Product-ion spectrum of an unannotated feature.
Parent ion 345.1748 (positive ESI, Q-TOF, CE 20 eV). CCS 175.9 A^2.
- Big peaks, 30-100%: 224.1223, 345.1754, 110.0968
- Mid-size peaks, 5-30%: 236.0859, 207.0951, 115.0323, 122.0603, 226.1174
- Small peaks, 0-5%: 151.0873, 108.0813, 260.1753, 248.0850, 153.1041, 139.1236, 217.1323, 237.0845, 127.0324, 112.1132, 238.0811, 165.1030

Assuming [M+H]+, subtracting the adduct gives 345.1748 - 1.0073 = 344.1675 Da for the neutral.
Accurate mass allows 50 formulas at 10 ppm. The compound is C18H24N4OS (+1.3 ppm, 9 rings plus double bonds).
Peak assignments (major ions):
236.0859 C11H14N3OS+, loss of C7H11N
224.1223 C11H18N3S+, loss of C7H7NO
207.0951 C11H15N2S+, loss of C7H10N2O
151.0873 C8H11N2O+, loss of C10H14N2S
122.0603 C7H8NO+, loss of C11H17N3S
115.0323 C4H7N2S+, loss of C14H18N2O
110.0968 C7H12N+, loss of C11H13N3OS
Here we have 2-[({6-azaspiro[2.5]octan-1-yl}[(1,3-thiazol-2-yl)methyl]amino)methyl]-6-methylpyridin-3-ol, C18H24N4OS, whose SMILES is Cc1ccc(O)c(CN(Cc2nccs2)C2CC23CCNCC3)n1.
Mirror-image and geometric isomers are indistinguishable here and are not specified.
